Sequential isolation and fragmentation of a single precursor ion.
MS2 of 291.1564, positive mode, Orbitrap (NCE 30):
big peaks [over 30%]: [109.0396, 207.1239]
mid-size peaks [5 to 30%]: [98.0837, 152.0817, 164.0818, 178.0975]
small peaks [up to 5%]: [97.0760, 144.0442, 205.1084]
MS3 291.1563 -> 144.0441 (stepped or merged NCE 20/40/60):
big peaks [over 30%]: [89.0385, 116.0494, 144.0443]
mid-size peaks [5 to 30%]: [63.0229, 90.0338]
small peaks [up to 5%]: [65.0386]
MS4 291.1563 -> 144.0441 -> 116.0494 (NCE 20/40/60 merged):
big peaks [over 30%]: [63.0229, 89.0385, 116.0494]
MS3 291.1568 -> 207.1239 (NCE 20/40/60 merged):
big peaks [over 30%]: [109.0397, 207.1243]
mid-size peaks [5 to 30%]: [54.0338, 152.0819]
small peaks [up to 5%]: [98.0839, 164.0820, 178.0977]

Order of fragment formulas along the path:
C13H19N6O2+ -(C3H4N2O)-> C10H15N4O+
1. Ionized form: [M+H]+
2. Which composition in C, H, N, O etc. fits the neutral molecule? C13H18N6O2
3. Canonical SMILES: c1cnn(C)c1C(=O)N1CCN(Cc2noc(C)n2)CC1
